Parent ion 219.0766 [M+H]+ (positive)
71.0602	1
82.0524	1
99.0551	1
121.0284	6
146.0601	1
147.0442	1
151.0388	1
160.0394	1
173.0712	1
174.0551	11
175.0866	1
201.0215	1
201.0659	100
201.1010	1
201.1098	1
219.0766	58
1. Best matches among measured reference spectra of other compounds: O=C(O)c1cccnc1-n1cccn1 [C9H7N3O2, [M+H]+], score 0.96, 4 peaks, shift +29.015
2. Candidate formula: C11H10N2O3
3. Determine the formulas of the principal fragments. 201.0659 C11H9N2O2+, 121.0284 C7H5O2+
4. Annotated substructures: carboxylic acid, benzene ring, pyrazole
5. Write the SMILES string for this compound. OC(=O)c1ccccc1Oc1cnn(C)c1
6. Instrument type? Orbitrap ID-X
7. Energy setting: 20% (normalized)
